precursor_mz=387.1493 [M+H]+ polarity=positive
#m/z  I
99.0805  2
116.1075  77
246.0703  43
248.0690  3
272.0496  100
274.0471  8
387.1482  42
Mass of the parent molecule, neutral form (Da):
386.1413
Possible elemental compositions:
C10H22F4N4O7 (-1.1 ppm), C19H22N4O3S (+2.0 ppm), C24H19FN2O2 (-2.7 ppm), C16H26ClF3N2OS (+3.6 ppm), C26H23ClO (-4.5 ppm); 122 CHNOPSFCl formulas within 10 ppm
Formula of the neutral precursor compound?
C19H22N4O3S
Looking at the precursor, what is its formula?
C19H23N4O3S+
2D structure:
CC(NC(=O)Nc1nc(-c2ccc3c(c2)CCC(=O)N3)cs1)C1CCOC1
Instrument:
Bruker timsTOF Pro 2
Energy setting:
20 eV
Collision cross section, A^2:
198.9
